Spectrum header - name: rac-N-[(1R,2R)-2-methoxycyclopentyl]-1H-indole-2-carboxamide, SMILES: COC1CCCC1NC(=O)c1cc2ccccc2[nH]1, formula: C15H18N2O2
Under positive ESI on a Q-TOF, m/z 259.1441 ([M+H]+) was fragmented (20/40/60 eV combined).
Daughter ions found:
+++, > 30 %: m/z 89.039 144.045 227.119
++, 5–30 %: m/z 84.082 91.055 116.050 118.066 161.072
+, ≤ 5 %: m/z 67.055 259.145
